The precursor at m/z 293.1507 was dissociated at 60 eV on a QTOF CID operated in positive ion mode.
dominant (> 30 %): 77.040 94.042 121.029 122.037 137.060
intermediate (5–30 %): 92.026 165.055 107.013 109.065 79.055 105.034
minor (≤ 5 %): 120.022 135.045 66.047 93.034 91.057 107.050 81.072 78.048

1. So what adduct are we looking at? [M+H]+
2. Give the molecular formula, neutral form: C15H20N2O4
3. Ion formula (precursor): C15H21N2O4+
4. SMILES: COc1ccc(C(=O)N2CCC(C(N)=O)CC2)cc1OC
5. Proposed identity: 1-(3,4-dimethoxybenzoyl)piperidine-4-carboxamide
